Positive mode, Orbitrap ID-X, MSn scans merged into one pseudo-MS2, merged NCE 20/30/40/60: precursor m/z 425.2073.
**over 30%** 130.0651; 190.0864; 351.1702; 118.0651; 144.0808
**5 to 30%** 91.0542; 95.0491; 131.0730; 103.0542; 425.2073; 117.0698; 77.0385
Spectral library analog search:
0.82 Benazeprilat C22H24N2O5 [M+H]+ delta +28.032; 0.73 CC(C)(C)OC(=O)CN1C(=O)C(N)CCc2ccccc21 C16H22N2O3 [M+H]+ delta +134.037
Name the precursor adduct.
[M+H]+
Based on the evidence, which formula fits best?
C24H28N2O5
Molecule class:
Organic acids and derivatives > Carboxylic acids and derivatives > Amino acids, peptides, and analogues
Q: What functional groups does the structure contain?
carboxylic acid, ester, lactam, secondary amine, benzene ring
Name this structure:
benazepril
Identify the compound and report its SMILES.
CCOC(=O)C(CCc1ccccc1)NC1CCc2ccccc2N(CC(=O)O)C1=O
